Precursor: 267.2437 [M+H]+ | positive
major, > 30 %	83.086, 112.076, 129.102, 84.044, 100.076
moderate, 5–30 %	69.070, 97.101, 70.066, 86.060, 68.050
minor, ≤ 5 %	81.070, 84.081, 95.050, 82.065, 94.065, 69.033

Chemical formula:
C16H30N2O
Any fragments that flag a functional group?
70.066 = pyrrolinium (proline/pyrrolidine immonium)
Please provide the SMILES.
CC1(C)CC(NCCC2CCC(=O)N2)CC(C)(C)C1
Instrument:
Bruker timsTOF Pro 2
CE:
40 eV
Collision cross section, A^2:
170.7
